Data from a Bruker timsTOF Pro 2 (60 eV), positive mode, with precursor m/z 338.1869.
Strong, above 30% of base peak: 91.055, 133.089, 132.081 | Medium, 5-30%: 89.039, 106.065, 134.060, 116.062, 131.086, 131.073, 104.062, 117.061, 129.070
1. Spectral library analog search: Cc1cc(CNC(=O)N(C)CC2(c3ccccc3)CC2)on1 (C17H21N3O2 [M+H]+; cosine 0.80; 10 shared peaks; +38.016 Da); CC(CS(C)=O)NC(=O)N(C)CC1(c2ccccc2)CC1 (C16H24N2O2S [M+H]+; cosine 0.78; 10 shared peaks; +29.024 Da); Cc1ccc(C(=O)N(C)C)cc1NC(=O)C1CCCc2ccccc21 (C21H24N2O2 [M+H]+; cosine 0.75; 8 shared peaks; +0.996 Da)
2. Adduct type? [M+H]+
3. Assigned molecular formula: C20H23N3O2
4. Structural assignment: CN(CC1(c2ccccc2)CC1)C(=O)NCc1cccc(C(N)=O)c1
